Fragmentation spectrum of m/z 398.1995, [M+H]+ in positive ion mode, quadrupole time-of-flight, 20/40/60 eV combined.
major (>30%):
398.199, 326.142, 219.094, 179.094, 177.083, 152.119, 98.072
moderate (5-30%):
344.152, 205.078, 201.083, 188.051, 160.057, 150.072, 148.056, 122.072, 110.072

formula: C21H24FN5O2
smiles: CC(=O)NC(Cc1c[nH]c2cc(F)ccc12)C(=O)Nc1c(C)cnn1CC1CC1
